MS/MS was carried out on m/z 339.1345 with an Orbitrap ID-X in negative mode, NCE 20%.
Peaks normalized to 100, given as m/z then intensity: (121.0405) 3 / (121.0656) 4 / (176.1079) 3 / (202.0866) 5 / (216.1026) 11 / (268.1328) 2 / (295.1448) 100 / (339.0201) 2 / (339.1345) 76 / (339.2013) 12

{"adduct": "[M-H]-", "neutral_mass": "340.1423", "precursor_ion": "C19H19N2O4-", "fragments": "295.1448 C18H19N2O2-; 216.1026 C13H14NO2-; 202.0866 C12H12NO2-; 121.0656 C8H9O-", "neutral_losses": "CO2 (carbon dioxide) to 295.1448", "formula": "C19H20N2O4", "rdbe": "11", "groups": "carboxylic acid; amide; methoxy; benzene ring; pyridine; pyrrolidine", "smiles": "COc1cccc(CC2CCCN2C(=O)c2cncc(C(=O)O)c2)c1"}
